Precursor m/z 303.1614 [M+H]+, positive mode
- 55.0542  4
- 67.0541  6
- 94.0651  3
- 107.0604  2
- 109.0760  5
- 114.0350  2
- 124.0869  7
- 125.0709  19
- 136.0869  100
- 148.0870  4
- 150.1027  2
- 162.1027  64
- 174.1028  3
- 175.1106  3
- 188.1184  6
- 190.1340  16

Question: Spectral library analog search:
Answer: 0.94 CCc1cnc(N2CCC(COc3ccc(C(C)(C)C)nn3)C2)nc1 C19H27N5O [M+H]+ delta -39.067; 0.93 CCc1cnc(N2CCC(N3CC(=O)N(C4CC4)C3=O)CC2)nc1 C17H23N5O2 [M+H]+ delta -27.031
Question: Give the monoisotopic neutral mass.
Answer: 302.1543
Question: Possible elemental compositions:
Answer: C12H24F2O6 (+0.1 ppm), C16H19FN4O (-0.5 ppm), C8H23FN6O3S (+1.6 ppm), C18H23ClN2 (-2.8 ppm), C11H19F5N4 (+3.8 ppm); 13 CHNOPSFCl formulas within 5 ppm
Question: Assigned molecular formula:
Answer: C16H19FN4O
Question: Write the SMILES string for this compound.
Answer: Cc1cc(C)nc(N2CCC(COc3ccc(F)cn3)C2)n1
Question: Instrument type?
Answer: Orbitrap ID-X
Question: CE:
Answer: 60% (normalized)
